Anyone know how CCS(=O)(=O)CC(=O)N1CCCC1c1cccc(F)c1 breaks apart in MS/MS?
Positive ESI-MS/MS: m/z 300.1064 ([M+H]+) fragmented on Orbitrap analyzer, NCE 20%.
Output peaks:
mid-size peaks [5-30%] at m/z 164.0375 [C5H10NO3S+].
big peaks [30-100%] at m/z 149.0760 [C10H10F+]; 152.0375 [C4H10NO3S+]; 300.1065 [C14H19FNO3S+].
